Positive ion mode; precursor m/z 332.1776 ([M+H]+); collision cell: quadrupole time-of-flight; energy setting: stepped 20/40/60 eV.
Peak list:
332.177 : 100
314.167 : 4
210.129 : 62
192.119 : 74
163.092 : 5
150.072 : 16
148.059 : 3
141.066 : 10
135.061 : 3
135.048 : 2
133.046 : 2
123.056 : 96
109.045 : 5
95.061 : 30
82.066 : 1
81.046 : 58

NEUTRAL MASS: 331.1696
PRECURSOR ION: C18H23FN3O2+
FRAGMENTS: 210.129 C12H17FNO+; 192.119 C12H15FN+; 150.072 C9H9FN+
DIAGNOSTIC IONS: 109.045 = fluorobenzyl
FORMULA: C18H22FN3O2
RDBE: 9
GROUPS: amide, alcohol, benzene ring, piperidine, imidazole, aryl fluoride
SMILES: O=C(CCc1cnc[nH]1)N1CCC(O)(Cc2ccccc2F)CC1
